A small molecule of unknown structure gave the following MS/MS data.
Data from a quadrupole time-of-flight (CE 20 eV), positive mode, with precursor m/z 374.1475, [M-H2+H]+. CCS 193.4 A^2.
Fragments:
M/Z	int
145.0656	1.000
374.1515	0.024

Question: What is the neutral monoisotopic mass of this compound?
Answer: 375.1558
Question: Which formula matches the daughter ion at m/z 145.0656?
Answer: C10H9O+
Question: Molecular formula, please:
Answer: C20H20F3N3O
Question: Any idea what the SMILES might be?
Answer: O=C(c1cccc2c1CCC2)N1CCN(c2ccc(C(F)(F)F)cn2)CC1
